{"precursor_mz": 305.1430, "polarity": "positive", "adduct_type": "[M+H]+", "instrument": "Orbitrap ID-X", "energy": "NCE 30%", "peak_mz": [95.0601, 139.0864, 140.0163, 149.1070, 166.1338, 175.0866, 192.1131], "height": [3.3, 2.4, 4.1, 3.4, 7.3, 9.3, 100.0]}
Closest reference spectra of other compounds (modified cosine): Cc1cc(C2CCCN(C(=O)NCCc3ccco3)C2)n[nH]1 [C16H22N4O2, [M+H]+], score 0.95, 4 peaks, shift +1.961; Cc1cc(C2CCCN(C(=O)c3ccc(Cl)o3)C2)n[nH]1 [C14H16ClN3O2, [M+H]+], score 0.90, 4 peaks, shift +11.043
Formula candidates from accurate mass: C15H20N4OS (-0.2 ppm), C11H23ClF2N2O3 (-2.6 ppm), C14H24O5S (+4.2 ppm); 17 CHNOPSFCl formulas within 5 ppm
Neutral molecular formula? C15H20N4OS
Elucidated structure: Cc1cscc1NC(=O)N1CCCC(c2ccn(C)n2)C1
